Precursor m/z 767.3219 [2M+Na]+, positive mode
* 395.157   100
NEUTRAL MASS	372.1661
FORMULA	C18H23F3N2O3
INSTRUMENT	Bruker timsTOF Pro 2
COLLISION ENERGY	60 eV
CCS	256.8
